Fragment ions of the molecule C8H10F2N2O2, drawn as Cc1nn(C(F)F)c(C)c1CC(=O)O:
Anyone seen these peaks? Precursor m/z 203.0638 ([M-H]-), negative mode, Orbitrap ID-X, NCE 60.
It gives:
109.0766 (rel. 1.00)
78.0344 (rel. 0.34)
119.0608 (rel. 0.21)
104.0374 (rel. 0.14)
41.0141 (rel. 0.09)
79.0296 (rel. 0.09)
91.0549 (rel. 0.07)
